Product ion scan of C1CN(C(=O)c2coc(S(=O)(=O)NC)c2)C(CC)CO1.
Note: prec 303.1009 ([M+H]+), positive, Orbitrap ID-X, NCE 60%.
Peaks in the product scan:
peak_mz | rel_int [%] | annotation
42.0337 | 15 | C2H4N+
46.9948 | 4 | 
55.0176 | 41 | C3H3O+
55.0540 | 5 | C4H7+
61.0104 | 5 | 
62.0182 | 10 | 
65.0019 | 5 | C4HO+
67.0175 | 4 | C4H3O+
68.0491 | 20 | C4H6N+
78.0004 | 6 | CH4NOS+
79.0209 | 4 | 
83.0124 | 100 | C4H3O2+
93.9955 | 3 | CH4NO2S+
95.0124 | 13 | C5H3O2+
96.0441 | 29 | C5H6NO+
101.0230 | 8 | 
137.0115 | 7 | 
188.0012 | 67 | C6H6NO4S+
